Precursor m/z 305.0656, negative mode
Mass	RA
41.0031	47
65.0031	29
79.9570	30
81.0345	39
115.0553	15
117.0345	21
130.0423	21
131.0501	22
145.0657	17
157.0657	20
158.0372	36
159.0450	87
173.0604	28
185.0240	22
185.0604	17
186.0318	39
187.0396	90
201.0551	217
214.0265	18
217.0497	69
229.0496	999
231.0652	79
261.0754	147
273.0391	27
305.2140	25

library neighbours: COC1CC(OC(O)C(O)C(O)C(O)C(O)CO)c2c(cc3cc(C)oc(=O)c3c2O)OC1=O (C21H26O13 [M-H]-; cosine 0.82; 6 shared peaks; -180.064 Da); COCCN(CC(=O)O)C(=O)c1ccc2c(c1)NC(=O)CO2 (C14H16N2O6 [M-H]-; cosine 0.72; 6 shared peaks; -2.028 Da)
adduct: [M-H]-
candidate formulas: C14H9F3N4O (+0.1 ppm), C9H7FN10O2 (-2.8 ppm), C11H22Cl2FO2P (+3.4 ppm), C15H14O7 (-3.5 ppm), C11H16ClFN4OS (+3.7 ppm); 32 CHNOPSFCl formulas within 5 ppm
formula: C15H14O7
fragments: 261.0754 C14H13O5-, 229.0496 C13H9O4-, 201.0551 C12H9O3-
smiles: o1c(C)cc2cc(O)c(C=CC(OC)C(=O)O)c(O)c2c1=O
instrument: Orbitrap ID-X, MSn scans merged into one pseudo-MS2
collision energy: stepped or merged NCE 20/30/40/60
